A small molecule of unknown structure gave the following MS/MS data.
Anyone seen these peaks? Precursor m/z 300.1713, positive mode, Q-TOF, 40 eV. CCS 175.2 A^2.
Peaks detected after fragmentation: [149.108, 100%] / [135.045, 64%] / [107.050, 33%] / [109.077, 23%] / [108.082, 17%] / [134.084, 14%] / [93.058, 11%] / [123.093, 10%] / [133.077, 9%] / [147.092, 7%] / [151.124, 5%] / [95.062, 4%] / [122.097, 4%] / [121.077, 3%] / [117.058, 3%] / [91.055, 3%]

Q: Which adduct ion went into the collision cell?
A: [M+H]+
Q: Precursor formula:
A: C17H22N3O2+
Q: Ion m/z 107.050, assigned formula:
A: C7H7O+
Q: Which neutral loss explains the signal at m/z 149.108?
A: C8H9NO2
Q: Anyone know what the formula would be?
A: C17H21N3O2
Q: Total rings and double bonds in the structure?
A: 9
Q: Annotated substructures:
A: carboxylic acid, tertiary amine, benzene ring, pyrrolidine, pyrazole
Q: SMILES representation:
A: Cc1n[nH]c(C)c1C1CCCN1Cc1ccc(C(=O)O)cc1
